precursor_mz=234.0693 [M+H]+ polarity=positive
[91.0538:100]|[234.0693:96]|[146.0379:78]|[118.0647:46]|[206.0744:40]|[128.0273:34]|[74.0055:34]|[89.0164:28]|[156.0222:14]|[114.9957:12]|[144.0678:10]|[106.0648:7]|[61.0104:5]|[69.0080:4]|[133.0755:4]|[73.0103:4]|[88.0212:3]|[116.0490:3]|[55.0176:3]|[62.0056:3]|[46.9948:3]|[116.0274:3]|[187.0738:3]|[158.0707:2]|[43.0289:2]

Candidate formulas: C10H13ClFNO2 (+0.6 ppm), C11H11N3OS (-1.1 ppm), C9H13FNO3P (+1.4 ppm), C8H9F2N3O3 (+3.5 ppm), C5H14Cl2FN5 (+4.3 ppm); 9 CHNOPSFCl formulas within 5 ppm. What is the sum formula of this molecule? C11H11N3OS. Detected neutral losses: CO (carbon monoxide) to 206.0744, C6H6 (benzene) to 156.0222. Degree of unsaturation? 8. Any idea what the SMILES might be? CSc1nc(=O)c(Cc2ccccc2)n[nH]1. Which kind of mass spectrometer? Orbitrap ID-X. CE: NCE 30.
